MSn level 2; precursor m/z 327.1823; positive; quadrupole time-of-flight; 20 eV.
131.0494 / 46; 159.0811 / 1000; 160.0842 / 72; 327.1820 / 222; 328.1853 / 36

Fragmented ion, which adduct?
[M+H]+
Calc. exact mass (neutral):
326.1743
Formula:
C18H22N4O2
What's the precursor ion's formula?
C18H23N4O2+
Annotate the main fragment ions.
159.0811 C11H11O+; 131.0494 C9H7O+
How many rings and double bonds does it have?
10
Any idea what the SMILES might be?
Cn1ncnc1C1COCCN1C(=O)c1ccc(C2CCC2)cc1
